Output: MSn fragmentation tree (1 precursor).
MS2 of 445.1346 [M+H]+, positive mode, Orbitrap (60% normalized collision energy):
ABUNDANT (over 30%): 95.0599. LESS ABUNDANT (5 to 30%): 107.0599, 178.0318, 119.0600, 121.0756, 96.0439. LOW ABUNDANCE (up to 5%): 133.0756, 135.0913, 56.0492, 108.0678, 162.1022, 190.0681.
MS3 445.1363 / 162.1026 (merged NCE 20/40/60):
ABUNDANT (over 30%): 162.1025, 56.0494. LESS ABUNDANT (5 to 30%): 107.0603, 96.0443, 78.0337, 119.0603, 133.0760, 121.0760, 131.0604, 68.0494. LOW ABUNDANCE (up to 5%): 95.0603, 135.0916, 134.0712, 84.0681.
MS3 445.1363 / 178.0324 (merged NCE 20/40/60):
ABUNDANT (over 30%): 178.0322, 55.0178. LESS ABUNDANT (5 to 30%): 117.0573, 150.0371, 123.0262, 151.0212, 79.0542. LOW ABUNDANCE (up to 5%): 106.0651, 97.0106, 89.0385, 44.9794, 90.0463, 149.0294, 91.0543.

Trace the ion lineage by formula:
C21H25N4O3S2+, minus C12H13NO3S2 gives C9H12N3+
C21H25N4O3S2+, minus C12H17N3O2S gives C9H8NOS+
Chemical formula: C21H24N4O3S2. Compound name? 1-{[5-(2-CYCLOPENTYL-1,3-OXAZOL-5-YL)THIOPHEN-2-YL]SULFONYL}-4-(PYRIDIN-2-YL)PIPERAZINE. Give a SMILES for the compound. O=S(=O)(c1ccc(-c2cnc(C3CCCC3)o2)s1)N1CCN(c2ccccn2)CC1.
